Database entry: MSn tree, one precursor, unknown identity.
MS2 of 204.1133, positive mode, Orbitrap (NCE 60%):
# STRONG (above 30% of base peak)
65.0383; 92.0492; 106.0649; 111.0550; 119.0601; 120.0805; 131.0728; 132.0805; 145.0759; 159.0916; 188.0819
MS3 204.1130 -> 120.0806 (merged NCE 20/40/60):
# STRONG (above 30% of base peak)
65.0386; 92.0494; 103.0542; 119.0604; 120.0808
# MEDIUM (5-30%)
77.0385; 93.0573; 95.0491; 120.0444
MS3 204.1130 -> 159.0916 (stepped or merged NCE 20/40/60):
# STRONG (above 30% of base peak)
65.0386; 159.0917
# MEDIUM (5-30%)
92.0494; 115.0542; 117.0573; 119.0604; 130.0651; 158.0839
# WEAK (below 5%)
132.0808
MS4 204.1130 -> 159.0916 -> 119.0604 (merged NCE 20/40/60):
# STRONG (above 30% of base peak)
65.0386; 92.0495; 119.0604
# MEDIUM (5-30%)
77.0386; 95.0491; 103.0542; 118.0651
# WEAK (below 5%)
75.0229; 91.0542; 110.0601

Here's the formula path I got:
C11H14N3O+ -(CH3NO)-> C10H11N2+ -(C3H4)-> C7H7N2+
adduct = [M+H]+
formula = C11H13N3O
class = Benzene and substituted derivatives / Aniline and substituted anilines
smiles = CC1CC(=O)NN=C1c1ccc(N)cc1
